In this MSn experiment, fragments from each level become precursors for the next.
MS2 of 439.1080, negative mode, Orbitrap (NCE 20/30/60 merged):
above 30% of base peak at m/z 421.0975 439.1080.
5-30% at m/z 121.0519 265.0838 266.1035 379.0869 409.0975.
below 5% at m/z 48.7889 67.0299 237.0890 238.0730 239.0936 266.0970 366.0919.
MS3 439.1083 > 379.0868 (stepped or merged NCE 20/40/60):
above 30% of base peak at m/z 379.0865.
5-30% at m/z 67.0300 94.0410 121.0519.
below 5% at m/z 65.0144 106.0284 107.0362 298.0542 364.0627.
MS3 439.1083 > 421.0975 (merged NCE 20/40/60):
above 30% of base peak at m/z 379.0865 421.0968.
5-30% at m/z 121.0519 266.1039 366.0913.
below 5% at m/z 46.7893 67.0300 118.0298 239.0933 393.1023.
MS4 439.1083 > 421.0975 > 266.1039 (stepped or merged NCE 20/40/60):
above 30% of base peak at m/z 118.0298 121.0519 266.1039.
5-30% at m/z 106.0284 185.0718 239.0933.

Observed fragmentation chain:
C21H17ClFN6O2- -(C2H4O2)-> C19H13ClFN6-
C21H17ClFN6O2- -(H2O)-> C21H15ClFN6O- -(C7H3ClFN)-> C14H12N5O-
State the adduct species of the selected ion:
[M-H]-
Q: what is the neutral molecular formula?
C21H18ClFN6O2
Annotated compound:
Ravoxertinib
Write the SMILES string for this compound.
Cn1nccc1Nc1nccc(-c2ccn(C(CO)c3ccc(Cl)c(F)c3)c(=O)c2)n1
